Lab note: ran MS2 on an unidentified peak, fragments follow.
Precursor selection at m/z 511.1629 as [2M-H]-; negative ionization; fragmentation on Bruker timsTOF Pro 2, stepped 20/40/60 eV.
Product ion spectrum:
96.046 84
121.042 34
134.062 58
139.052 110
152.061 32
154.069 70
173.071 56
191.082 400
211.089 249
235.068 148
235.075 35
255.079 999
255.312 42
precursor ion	C22H25F2N4O8-
formula	C11H13FN2O4
name	1-(3,5-dimethyl-1,2-oxazole-4-carbonyl)-3-fluoropyrrolidine-3-carboxylic acid
smiles	Cc1noc(C)c1C(=O)N1CCC(F)(C(=O)O)C1
